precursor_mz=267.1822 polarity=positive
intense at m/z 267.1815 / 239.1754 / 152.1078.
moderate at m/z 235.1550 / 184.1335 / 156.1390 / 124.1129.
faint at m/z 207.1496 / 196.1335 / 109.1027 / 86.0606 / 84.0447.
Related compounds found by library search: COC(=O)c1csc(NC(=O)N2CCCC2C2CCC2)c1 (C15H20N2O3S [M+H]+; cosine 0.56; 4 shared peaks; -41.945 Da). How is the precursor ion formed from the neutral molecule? [M+H]+. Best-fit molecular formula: C13H22N4O2. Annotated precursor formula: C13H23N4O2+. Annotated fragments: 235.1550 C12H19N4O+; 184.1335 C10H18NO2+; 156.1390 C9H18NO+; 152.1078 C9H14NO+; 124.1129 C8H14N+. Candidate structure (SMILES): C(=O)(c1cnnn1C)N1CCCCC(CCOC)C1. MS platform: Bruker timsTOF Pro 2. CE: 20 eV. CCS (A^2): 160.7.
